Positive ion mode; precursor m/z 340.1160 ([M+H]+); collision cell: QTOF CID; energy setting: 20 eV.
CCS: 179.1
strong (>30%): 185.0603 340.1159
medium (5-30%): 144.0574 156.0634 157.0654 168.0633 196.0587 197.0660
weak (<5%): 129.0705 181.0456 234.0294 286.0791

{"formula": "C17H16F3NO3", "smiles": "O=C(COc1ccc2ccccc2c1)N1CCC(O)(C(F)(F)F)C1"}
